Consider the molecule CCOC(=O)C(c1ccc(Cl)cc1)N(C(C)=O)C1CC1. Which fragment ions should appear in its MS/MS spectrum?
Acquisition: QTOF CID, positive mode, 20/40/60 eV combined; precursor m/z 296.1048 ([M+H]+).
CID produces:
77.039	328
89.039	44
113.016	288
125.016	1000
141.011	546
169.006	146
169.043	213
180.058	560
197.037	446
222.069	123
250.064	63
254.096	200
CCS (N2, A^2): 241.8
